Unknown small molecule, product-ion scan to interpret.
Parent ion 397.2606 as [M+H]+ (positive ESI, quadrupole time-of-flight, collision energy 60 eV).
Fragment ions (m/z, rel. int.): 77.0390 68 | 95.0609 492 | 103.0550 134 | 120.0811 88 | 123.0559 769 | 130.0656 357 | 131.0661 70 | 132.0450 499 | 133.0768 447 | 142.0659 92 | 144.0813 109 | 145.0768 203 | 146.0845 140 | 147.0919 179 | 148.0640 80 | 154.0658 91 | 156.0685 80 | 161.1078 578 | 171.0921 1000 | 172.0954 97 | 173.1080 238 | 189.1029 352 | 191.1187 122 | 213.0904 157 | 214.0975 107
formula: C23H32N4O2
smiles: Cn1cc(C(=O)Nc2cccc(CN3CCC(O)CC3)c2)c(C2CCCCC2)n1
